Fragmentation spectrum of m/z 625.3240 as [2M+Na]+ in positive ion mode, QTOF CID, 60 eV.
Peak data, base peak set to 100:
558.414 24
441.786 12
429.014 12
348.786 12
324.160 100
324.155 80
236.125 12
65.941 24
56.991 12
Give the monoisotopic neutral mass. 301.1678
Assign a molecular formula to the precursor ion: C36H46N2NaO6+
Assigned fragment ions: 324.155 C18H23NNaO3+, 236.125 C11H19NNaO3+
What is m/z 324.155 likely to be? C18H23NNaO3+
Best-fit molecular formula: C18H23NO3
What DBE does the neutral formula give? 8
Functional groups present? alcohol, aniline nitrogen, benzene ring, furan
What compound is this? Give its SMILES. OC(COCc1ccco1)CN1CCCCc2ccccc21
